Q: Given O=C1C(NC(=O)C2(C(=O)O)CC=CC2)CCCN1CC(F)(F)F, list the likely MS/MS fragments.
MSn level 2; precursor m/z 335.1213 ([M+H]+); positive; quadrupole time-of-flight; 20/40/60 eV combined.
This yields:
70.0659 7 C4H8N+
93.0340 18 C6H5O+
110.0217 11 C3H3F3N+
112.0373 9 C3H5F3N+
152.0686 57 C6H9F3N+
179.0801 7 C7H10F3N2+
180.0636 10 C7H9F3NO+
195.0744 24 C7H10F3N2O+
197.0902 37 C7H12F3N2O+
223.0692 95 C8H10F3N2O2+
289.1164 5 C13H16F3N2O2+
317.1111 100 C14H16F3N2O3+
335.1223 18 C14H18F3N2O4+
CCS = 169.4
